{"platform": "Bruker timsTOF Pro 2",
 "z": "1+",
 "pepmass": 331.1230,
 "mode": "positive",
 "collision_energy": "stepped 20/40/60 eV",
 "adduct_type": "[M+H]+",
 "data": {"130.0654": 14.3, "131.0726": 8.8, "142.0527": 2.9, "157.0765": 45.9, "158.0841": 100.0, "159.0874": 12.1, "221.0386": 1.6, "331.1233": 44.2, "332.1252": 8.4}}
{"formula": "C16H18N4O2S", "smiles": "c1(C)c(S(=O)(=O)Nc2ccc(C)c3ncccc23)c(C)nn1C"}
